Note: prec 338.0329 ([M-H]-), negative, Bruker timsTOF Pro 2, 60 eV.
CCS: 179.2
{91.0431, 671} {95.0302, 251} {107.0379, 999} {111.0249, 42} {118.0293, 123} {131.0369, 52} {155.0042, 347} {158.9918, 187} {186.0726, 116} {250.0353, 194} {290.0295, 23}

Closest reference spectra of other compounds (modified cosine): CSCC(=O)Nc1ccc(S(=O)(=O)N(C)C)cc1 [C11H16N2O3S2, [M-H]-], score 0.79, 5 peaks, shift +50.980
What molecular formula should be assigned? C15H14FNO3S2
Does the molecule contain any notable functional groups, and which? amide; sulfone; thioether; benzene ring; aryl fluoride
Structure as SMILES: CSCC(=O)Nc1ccc(S(=O)(=O)c2ccc(F)cc2)cc1
